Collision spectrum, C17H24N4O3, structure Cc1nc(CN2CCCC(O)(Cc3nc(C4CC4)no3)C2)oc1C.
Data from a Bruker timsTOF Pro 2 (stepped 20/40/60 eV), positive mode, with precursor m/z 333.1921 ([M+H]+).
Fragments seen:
96.0820	18	C6H10N+
98.0609	5	C5H8NO+
110.0611	59	C6H8NO+
110.0973	8	C7H12N+
112.0767	60	C6H10NO+
164.1193	5	C9H14N3+
206.1297	20	C11H16N3O+
218.1297	7	C12H16N3O+
224.1401	10	C11H18N3O2+
236.1400	81	C12H18N3O2+
315.1820	29	C17H23N4O2+
333.1926	100	C17H25N4O3+
